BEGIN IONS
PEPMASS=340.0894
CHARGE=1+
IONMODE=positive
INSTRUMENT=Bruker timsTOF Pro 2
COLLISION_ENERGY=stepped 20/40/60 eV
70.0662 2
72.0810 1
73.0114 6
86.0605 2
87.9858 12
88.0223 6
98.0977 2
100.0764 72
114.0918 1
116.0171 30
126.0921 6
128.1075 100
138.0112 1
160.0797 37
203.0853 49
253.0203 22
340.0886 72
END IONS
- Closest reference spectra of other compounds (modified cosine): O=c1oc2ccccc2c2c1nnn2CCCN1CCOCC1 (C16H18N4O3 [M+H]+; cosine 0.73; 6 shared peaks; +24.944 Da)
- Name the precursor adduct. [M+H]+
- what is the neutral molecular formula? C15H18ClN3O2S
- What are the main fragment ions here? 253.0203 C11H10ClN2OS+, 160.0797 C7H14NOS+, 128.1075 C7H14NO+, 100.0764 C5H10NO+, 88.0223 C3H6NS+
- Which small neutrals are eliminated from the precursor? C4H9NO (morpholine) to 253.0203
- Suggested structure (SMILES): Clc1ccccc1-c1nnc(SCCCN2CCOCC2)o1
